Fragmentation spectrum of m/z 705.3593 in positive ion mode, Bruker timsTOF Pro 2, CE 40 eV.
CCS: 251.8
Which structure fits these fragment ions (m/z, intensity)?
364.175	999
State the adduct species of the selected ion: [2M+Na]+
What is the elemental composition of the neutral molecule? C18H23N5O2
Assign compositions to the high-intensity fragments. 364.175 C18H23N5NaO2+
Total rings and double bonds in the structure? 10
